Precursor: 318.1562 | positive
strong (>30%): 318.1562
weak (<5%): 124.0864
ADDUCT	[M+H]+
FORMULA	C15H19N5O3
SMILES	CCNc1nc(NCC)nc(Oc2ccc(C(=O)OC)cc2)n1
INSTRUMENT	Orbitrap ID-X
COLLISION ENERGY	NCE 20
